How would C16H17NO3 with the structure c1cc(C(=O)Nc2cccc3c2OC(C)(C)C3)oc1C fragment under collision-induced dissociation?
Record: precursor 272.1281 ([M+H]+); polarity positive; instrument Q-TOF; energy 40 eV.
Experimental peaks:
212.0715	5
148.0400	3
109.0288	100
Ion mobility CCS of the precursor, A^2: 162.5
